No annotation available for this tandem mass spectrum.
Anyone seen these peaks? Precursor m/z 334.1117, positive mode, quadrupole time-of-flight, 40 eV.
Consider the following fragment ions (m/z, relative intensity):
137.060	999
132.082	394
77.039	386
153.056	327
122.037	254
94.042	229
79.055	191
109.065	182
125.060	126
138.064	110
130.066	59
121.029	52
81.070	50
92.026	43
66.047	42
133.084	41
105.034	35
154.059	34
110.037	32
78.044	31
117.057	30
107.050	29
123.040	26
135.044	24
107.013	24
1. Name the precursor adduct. [M+H]+
2. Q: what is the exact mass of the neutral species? 333.1035
3. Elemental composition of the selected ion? C17H20NO4S+
4. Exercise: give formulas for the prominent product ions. 137.060 C8H9O2+; 132.082 C9H10N+; 122.037 C7H6O2+; 94.042 C6H6O+; 77.039 C6H5+
5. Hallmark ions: 77.039 = phenyl
6. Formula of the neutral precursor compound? C17H19NO4S
7. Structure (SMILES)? COc1ccc(S(=O)(=O)N2CCc3ccccc3C2)cc1OC
8. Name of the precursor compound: 2-(3,4-dimethoxybenzenesulfonyl)-1,2,3,4-tetrahydroisoquinoline
